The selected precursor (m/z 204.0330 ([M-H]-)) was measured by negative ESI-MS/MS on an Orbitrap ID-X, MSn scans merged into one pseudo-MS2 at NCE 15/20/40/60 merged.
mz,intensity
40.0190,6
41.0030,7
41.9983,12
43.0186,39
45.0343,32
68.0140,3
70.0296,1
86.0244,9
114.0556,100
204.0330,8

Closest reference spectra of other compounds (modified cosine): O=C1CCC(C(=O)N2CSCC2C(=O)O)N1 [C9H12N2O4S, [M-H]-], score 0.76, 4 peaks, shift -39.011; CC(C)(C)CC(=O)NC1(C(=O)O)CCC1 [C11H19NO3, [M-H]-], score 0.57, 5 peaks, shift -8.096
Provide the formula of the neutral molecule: C7H11NO4S
Elemental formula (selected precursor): C7H10NO4S-
Major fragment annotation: 114.0556 C5H8NO2-; 45.0343 C2H5O-; 43.0186 C2H3O-
What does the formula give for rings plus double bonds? 3
Class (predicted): Carboxylic acids and derivatives / Amino acids, peptides, and analogues
Structure, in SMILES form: CCOC(=O)N1CSCC1C(=O)O
What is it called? Telmesteine
